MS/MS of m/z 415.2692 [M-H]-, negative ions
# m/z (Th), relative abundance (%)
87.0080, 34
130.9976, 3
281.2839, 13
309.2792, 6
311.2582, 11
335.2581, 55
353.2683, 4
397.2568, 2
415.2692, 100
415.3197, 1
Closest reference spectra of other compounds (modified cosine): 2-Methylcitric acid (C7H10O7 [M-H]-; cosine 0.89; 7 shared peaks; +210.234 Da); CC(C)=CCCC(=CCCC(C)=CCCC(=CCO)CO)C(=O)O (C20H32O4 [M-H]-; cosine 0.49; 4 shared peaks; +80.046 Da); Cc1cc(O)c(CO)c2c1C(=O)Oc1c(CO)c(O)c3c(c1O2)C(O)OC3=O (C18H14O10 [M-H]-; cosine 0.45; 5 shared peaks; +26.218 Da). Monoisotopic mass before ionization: 416.2774. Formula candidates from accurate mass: C23H41FO3S (+1.0 ppm), C22H40O7 (-2.2 ppm), C17H37N8O2P (-3.0 ppm); 22 CHNOPSFCl formulas within 5 ppm. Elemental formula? C22H40O7. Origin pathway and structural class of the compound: Fatty acids / Fatty Acids and Conjugates. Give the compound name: Agaric acid. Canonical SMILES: CCCCCCCCCCCCCCCCC(C(=O)O)C(O)(CC(=O)O)C(=O)O. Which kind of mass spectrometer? Orbitrap ID-X. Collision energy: NCE 20%.
